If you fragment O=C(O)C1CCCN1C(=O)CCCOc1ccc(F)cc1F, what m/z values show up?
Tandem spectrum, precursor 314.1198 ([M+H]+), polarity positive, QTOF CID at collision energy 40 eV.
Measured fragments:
70.0657 742 C4H8N+
114.0558 504 C5H8NO2+
115.0364 88 C6H5F2+
116.0713 992 C5H10NO2+
129.0154 240 C6H3F2O+
143.0311 485 C7H5F2O+
157.0467 414 C8H7F2O+
184.0973 999 C9H14NO3+
CCS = 169.2
